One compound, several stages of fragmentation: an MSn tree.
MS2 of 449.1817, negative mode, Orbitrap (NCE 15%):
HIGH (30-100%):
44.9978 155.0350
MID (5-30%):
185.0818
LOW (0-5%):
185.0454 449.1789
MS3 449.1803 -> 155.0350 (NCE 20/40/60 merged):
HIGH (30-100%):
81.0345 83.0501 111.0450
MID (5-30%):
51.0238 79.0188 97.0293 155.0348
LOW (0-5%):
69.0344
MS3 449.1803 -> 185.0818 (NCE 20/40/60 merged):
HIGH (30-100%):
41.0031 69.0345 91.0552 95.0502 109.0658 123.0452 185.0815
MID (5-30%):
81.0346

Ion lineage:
C23H29O9- -(C16H22O5)-> C7H7O4-
adduct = [M+HCOO]-
formula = C22H28O7
smiles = COC(=O)C=CC=CC(=O)OC1C=C2COC(=O)C2(O)C2(C)CCCC(C)(C)C12
